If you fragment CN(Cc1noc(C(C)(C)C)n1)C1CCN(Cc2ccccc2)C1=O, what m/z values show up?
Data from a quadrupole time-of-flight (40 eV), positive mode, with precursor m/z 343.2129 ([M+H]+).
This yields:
Strong (30-100%): m/z 72.082 [C4H10N+] 91.055 [C7H7+] 189.140 [C12H17N2+] 217.134 [C13H17N2O+]
Medium (5-30%): m/z 70.066 [C4H8N+] 146.097 [C10H12N+]
Weak (0-5%): m/z 144.082 [C10H10N+] 158.097 [C11H12N+]
CCS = 185.4
